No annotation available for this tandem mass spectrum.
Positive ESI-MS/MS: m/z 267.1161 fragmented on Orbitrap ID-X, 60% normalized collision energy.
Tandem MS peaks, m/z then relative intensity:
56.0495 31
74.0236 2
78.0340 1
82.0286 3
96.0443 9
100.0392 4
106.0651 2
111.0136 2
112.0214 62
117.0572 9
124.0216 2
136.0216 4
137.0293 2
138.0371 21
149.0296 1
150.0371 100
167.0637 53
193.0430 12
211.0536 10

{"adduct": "[M+H]+", "formula": "C13H18N2O2S", "name": "TERT-BUTYL 3-(PYRIDIN-2-YLTHIO)AZETIDINE-1-CARBOXYLATE", "smiles": "O(C(=O)N1CC(Sc2ccccn2)C1)C(C)(C)C"}
